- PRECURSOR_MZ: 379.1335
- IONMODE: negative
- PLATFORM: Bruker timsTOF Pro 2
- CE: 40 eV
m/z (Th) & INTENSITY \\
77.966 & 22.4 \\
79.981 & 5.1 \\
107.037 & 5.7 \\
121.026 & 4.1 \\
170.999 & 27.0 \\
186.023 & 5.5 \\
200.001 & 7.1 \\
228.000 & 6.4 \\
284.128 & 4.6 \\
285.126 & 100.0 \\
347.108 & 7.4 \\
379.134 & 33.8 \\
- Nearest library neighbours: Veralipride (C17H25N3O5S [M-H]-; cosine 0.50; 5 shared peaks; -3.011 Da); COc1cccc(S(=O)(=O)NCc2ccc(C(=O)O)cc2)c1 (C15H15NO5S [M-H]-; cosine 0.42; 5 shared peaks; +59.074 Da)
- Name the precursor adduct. [M-H]-
- Assigned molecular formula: C18H24N2O5S
- Note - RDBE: 8
- Predicted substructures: amide; methoxy; sulfonamide; benzene ring
- Report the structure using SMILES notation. COc1ccc(S(N)(=O)=O)c(OC)c1C(=O)N1CC2(CCC2)C1C1CC1
